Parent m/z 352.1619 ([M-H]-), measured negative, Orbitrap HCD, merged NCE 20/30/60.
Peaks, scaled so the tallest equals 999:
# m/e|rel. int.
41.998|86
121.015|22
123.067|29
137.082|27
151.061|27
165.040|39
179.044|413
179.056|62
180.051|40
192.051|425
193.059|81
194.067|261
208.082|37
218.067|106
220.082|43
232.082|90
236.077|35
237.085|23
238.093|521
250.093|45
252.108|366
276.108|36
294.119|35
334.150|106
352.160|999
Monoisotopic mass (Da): 353.1699
Exercise: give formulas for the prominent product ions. 252.108 C10H14N5O3-, 238.093 C9H12N5O3-, 218.067 C9H8N5O2-, 194.067 C7H8N5O2-, 192.051 C7H6N5O2-
Signature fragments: 41.998 = cyanate
Formula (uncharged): C15H23N5O5
Compute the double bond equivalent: 7
Structure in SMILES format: C(C(O)COCC=C)n1c(NCC(C)O)nc2c1c(=O)[nH]c(=O)n2C
